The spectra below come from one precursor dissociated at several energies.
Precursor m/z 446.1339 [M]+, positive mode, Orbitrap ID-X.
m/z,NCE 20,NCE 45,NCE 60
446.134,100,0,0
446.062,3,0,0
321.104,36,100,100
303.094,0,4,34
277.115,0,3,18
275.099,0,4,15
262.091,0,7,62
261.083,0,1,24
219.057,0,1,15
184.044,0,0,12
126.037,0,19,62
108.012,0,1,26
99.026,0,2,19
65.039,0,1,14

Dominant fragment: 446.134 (C26H25NO2PS+) at low energy, 321.104 (C20H18O2P+) at high energy.
{"formula": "C26H25NO2PS+", "smiles": "c1(CCOC(=O)C[P+](c2ccccc2)(c2ccccc2)c2ccccc2)scnc1C"}
